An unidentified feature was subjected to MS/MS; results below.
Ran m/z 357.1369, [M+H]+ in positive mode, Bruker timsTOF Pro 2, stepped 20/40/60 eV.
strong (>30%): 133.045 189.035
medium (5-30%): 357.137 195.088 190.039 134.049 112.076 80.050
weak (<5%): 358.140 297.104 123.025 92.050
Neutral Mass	356.1285
Precursor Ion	C18H18FN4O3+
Fragments	189.035 C11H6FO2+, 133.045 C9H6F+, 112.076 C6H10NO+
Formula	C18H17FN4O3
Rdbe	12
Groups	amide; methoxy; benzene ring; pyrrolidine; furan; aryl fluoride
Name	4-[(3S,4S)-1-[5-(2-fluorophenyl)furan-2-carbonyl]-4-methoxypyrrolidin-3-yl]-1H-1,2,3-triazole
Smiles	COC1CN(C(=O)c2ccc(-c3ccccc3F)o2)CC1c1c[nH]nn1
